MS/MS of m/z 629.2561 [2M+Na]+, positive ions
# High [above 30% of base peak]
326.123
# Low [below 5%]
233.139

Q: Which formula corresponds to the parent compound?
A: C14H17N5O3
Q: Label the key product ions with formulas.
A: 326.123 C14H17N5NaO3+
Q: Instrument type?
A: Bruker timsTOF Pro 2
Q: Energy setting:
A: 40 eV
Q: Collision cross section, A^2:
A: 248.9
